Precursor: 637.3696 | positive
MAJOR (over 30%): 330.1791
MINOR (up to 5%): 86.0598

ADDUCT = [2M+Na]+
NEUTRAL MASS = 307.1896
FORMULA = C16H25N3O3
FRAGMENTS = 330.1791 C16H25N3NaO3+
GROUPS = amide; morpholine
SMILES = CCC(CC1CCCC1)C(=O)N1CCOCC1c1ncon1
NAME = 2-(cyclopentylmethyl)-1-[3-(1,2,4-oxadiazol-3-yl)morpholin-4-yl]butan-1-one
INSTRUMENT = Bruker timsTOF Pro 2
COLLISION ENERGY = 20/40/60 eV combined
CCS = 249.0
